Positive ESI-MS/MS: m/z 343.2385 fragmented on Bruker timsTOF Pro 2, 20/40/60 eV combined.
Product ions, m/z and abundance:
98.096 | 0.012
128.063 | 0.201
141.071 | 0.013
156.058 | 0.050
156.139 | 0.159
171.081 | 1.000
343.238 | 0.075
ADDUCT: [M+H]+
NEUTRAL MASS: 342.2307
PRECURSOR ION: C21H31N2O2+
FRAGMENTS: 171.081 C12H11O+, 156.139 C9H18NO+, 128.063 C10H8+
FORMULA: C21H30N2O2
RDBE: 8
GROUPS: alcohol; methoxy; secondary amine; tertiary amine; benzene ring; piperidine
SMILES: COc1ccc2cc(CNCC3CCN(CC(C)O)CC3)ccc2c1
